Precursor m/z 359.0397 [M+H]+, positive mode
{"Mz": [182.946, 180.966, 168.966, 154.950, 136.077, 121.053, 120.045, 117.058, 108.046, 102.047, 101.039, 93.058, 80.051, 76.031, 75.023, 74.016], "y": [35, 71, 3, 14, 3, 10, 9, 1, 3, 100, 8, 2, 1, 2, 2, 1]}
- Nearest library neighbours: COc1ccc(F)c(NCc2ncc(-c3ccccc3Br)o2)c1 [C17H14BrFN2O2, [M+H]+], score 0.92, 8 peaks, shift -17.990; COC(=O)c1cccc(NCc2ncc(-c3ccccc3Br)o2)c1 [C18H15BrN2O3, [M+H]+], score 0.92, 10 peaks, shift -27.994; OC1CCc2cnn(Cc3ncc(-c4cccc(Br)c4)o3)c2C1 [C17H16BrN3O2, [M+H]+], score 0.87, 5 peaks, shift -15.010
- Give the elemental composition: C17H15BrN2O2
- Main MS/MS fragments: 154.950 C6H4Br+; 121.053 C7H7NO+; 120.045 C7H6NO+
- Compound: N-{[5-(2-bromophenyl)-1,3-oxazol-2-yl]methyl}-2-methoxyaniline
- Write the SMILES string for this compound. COc1ccccc1NCc1ncc(-c2ccccc2Br)o1
- Instrument: Bruker timsTOF Pro 2
- CE: 60 eV
- CCS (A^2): 175.3
